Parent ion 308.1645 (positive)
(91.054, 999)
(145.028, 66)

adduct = [M+H]+
candidate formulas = C20H21NO2 (0.0 ppm), C12H22F5NO2 (+0.5 ppm), C7H20F3N7O3 (-2.4 ppm), C14H27Cl2N3 (-3.2 ppm); 13 CHNOPSFCl formulas within 5 ppm
formula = C20H21NO2
fragments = 145.028 C9H5O2+, 91.054 C7H7+
groups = amide, benzene ring, furan
smiles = CC(C)(C)N(Cc1ccccc1)C(=O)c1cc2ccccc2o1
name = N-benzyl-N-tert-butyl-1-benzofuran-2-carboxamide
instrument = Orbitrap ID-X
collision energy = 60% (normalized)
